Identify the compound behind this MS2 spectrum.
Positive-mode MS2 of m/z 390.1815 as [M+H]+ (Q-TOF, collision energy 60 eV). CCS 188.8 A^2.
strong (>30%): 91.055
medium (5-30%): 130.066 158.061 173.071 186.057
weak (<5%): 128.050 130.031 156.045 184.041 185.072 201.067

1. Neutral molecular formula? C23H23N3O3
2. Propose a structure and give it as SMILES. c1ccc2c(c1)N1C(=O)CCC1(C(=O)NCC(=C)C)N(Cc1ccccc1)C2=O
